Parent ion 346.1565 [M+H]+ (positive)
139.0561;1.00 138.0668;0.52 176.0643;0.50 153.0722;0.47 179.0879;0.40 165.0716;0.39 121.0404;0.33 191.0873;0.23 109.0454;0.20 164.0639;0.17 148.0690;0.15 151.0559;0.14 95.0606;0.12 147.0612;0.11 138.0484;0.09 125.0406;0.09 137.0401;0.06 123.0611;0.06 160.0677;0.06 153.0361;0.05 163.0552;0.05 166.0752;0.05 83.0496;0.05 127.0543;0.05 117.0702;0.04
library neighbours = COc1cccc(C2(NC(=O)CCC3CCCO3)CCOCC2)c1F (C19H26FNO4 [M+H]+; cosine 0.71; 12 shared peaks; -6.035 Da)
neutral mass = 345.1489
candidate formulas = C10H22ClF2N7O2 (+0.2 ppm), C18H20FN3O3 (+1.0 ppm), C15H30Cl2FNS (+9.3 ppm); 56 CHNOPSFCl formulas within 10 ppm
formula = C18H20FN3O3
fragments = 191.0873 C12H12FO+, 179.0879 C11H12FO+, 165.0716 C10H10FO+, 153.0722 C9H10FO+, 151.0559 C9H8FO+, 148.0690 C10H9F+, 139.0561 C8H8FO+, 109.0454 C7H6F+
diagnostic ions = 109.0454 = fluorobenzyl
smiles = O(C)c1cccc(C2(NC(=O)c3ccc(C)nn3)CCOCC2)c1F
instrument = Bruker timsTOF Pro 2
collision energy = 40 eV
ccs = 188.5
